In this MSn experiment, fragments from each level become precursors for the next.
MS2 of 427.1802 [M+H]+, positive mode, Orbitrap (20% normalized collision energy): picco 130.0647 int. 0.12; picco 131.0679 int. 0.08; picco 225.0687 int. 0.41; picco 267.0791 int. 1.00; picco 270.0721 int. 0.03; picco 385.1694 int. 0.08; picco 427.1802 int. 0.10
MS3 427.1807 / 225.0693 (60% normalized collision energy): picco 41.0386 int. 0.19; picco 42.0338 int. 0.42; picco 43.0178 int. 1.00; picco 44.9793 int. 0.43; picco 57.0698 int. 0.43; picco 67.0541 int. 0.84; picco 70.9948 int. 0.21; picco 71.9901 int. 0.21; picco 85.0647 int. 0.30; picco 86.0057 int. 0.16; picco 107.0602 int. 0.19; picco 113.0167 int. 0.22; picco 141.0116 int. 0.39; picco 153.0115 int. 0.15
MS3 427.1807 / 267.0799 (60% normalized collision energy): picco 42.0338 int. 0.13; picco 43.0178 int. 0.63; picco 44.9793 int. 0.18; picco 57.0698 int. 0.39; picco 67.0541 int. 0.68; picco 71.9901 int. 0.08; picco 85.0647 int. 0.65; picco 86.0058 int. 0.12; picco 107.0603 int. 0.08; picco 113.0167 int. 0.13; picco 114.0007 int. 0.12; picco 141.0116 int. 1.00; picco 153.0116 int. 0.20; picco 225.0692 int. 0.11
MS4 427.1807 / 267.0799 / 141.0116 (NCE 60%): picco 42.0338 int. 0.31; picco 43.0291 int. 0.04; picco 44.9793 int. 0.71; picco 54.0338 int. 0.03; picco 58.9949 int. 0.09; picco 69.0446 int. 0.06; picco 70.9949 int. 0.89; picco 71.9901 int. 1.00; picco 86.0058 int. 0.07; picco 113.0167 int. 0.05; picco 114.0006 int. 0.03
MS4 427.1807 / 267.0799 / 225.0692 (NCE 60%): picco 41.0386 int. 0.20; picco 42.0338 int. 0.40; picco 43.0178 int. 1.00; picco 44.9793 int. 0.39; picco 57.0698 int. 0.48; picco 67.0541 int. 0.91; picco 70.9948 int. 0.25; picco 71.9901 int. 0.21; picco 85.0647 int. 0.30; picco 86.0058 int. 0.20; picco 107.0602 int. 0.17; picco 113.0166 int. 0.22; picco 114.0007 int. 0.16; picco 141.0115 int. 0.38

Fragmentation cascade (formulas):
C22H27N4O3S+, minus C12H14N2O gives C10H13N2O2S+
C22H27N4O3S+, minus C10H12N2 gives C12H15N2O3S+, minus C7H10O2 gives C5H5N2OS+
C22H27N4O3S+, minus C10H12N2 gives C12H15N2O3S+, minus C2H2O gives C10H13N2O2S+
Question: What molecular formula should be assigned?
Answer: C22H26N4O3S
Question: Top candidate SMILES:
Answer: CC(=O)N(CC1CCCO1)c1nc(C)c(C(=O)NCCc2c[nH]c3ccccc23)s1
